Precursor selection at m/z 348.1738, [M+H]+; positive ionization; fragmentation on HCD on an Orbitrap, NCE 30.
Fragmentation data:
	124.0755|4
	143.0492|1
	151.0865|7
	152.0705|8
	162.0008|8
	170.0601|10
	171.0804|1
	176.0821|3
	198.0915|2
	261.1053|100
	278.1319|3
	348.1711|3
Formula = C18H25N3O2S
Smiles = CC(C)C(=O)NC(=S)Nc1ccc(C(=O)N2CCCCCC2)cc1
Name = N-[4-(1-azepanylcarbonyl)phenyl]-N'-isobutyrylthiourea
